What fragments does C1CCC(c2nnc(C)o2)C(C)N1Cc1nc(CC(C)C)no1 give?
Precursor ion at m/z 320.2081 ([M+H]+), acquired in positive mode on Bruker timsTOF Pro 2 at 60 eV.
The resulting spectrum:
79.0550 21 C6H7+
81.0704 22 C6H9+
110.0973 68 C7H12N+
125.0718 36 C6H9N2O+
137.0717 64 C7H9N2O+
151.0875 24 C8H11N2O+
165.1031 100 C9H13N2O+
194.1296 36 C10H16N3O+
Collision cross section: 179.1
